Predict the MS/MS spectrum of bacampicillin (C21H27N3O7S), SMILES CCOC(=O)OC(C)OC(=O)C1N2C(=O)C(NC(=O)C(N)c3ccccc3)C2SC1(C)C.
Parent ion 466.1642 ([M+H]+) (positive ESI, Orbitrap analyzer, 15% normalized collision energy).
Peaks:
strong (>30%): 276.0898 186.0583 232.0637 160.0427
medium (5-30%): 202.0974 106.0651 304.1112 114.0373 188.0739 174.0550
weak (<5%): 45.0336 259.0896
